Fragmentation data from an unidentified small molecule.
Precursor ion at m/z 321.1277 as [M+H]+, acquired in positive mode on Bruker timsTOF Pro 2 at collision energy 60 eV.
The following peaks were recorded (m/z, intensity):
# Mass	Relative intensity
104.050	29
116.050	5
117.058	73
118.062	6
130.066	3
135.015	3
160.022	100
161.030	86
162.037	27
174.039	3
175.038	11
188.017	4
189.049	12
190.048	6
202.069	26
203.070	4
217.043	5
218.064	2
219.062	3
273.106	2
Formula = C16H20N2O3S
Smiles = CN(CC(C)(CO)CO)C(=O)c1ccc(-c2cccnc2)s1
